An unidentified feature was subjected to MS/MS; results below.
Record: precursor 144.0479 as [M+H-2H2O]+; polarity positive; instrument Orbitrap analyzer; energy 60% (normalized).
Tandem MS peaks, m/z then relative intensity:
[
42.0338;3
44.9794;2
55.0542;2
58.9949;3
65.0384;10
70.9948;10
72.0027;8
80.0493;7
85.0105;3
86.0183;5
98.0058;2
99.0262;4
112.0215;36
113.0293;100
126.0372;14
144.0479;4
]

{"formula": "C6H13NO3S", "groups": "carboxylic acid; alcohol; primary amine; thioether", "smiles": "NC(CSCCCO)C(=O)O", "name": "Fudosteine"}
